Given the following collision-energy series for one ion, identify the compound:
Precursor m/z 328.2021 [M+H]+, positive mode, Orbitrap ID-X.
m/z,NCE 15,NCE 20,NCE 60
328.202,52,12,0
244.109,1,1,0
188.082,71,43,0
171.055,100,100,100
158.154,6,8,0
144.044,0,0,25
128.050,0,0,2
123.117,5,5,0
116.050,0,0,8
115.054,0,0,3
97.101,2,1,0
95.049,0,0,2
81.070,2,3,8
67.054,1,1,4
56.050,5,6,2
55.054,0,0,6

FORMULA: C19H25N3O2
SMILES: CC(C)CC1CC(NC(=O)c2cn[nH]c2-c2ccccc2)CCO1
